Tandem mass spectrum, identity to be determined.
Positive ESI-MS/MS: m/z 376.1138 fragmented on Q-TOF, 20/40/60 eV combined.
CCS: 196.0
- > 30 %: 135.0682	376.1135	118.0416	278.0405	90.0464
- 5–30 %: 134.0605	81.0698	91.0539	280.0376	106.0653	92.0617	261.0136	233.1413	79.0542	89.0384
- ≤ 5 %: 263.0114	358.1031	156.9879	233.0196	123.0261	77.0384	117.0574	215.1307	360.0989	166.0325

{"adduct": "[M+H]+", "formula": "C20H22ClNO2S", "groups": "amide; alcohol; thioether; benzene ring; aryl chloride", "smiles": "O=C(NC1CCC(O)CC1)c1ccc(CSc2ccc(Cl)cc2)cc1"}
